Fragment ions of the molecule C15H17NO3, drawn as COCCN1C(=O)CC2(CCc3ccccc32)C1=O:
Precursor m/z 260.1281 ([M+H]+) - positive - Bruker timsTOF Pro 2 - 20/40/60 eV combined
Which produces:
85.0524 51
91.0546 44
102.0555 21
115.0547 764
127.0550 130
128.0625 318
129.0703 504
131.0861 114
143.0496 117
156.0816 62
157.0663 153
186.0917 220
200.1076 999
228.1024 653
232.1336 68
260.1289 76
CCS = 156.2
